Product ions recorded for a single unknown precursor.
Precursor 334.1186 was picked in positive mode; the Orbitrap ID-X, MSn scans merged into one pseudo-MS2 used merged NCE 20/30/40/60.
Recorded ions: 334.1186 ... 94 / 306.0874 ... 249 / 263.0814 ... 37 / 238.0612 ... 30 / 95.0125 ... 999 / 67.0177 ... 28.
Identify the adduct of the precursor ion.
[M+H]+
Deduce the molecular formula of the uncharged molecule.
C19H15N3O3
Predicted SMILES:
CCOc1nc(-c2ccccc2)ccc1-c1noc(-c2ccco2)n1
So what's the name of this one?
2-Ethoxy-3-(5-furan-2-yl-[1,2,4]oxadiazol-3-yl)-6-phenyl-pyridine
